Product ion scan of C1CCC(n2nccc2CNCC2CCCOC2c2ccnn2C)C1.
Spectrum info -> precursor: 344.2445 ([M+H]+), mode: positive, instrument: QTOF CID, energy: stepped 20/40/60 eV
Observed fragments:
67.0548 4 C5H7+
81.0452 44 C4H5N2+
83.0608 47 C4H7N2+
95.0612 6 C5H7N2+
110.0718 3 C5H8N3+
121.0770 2 C7H9N2+
149.1076 100 C9H13N2+
167.1182 17 C9H15N2O+
178.1343 9 C10H16N3+
247.1557 6
315.2182 40 C18H27N4O+
344.2449 15 C19H30N5O+
